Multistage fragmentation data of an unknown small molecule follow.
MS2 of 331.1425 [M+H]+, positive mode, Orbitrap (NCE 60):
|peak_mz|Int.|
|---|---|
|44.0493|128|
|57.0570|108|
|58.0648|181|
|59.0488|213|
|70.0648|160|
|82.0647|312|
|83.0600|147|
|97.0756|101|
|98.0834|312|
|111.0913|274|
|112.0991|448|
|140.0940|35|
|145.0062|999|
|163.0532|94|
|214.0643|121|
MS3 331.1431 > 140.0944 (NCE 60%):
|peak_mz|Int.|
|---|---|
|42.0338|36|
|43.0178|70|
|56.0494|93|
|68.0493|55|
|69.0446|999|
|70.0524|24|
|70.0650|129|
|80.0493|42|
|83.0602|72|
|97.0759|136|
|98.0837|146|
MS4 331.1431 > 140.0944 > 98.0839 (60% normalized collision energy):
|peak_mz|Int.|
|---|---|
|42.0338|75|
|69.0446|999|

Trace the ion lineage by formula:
C13H23N4O4S+ -(C6H11N2O3S)-> C7H12N2O+ -(C2H2O)-> C5H10N2+
- Give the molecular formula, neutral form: C13H22N4O4S
- Canonical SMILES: CCOCC(=O)N1CCCN(S(=O)(=O)c2cnn(C)c2)CC1
